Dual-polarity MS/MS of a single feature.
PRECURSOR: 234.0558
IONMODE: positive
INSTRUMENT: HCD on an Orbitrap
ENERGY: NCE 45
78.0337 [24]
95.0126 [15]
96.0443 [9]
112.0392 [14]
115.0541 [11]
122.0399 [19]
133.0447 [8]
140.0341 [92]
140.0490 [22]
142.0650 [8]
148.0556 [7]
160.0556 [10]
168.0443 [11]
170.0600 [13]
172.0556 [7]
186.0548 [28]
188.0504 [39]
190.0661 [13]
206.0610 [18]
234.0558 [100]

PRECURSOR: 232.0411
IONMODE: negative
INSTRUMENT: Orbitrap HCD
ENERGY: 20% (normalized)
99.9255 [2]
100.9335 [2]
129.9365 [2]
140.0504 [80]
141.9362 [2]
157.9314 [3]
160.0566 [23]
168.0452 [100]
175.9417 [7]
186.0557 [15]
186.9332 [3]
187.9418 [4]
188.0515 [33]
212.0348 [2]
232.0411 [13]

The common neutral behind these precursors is 233.0485 from 234.0558 as [M+H]+; 233.0484 from 232.0411 as [M-H]-.
Top-ranked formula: C12H8FNO3. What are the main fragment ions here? from the [M+H]+ precursor, 188.0504 C11H7FNO+; 186.0548 C11H8NO2+; 140.0490 C10H6N+; 140.0341 C6H6NO3+; 78.0337 C5H4N+. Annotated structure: O=C(O)c1ccc(=O)n(-c2ccccc2F)c1.
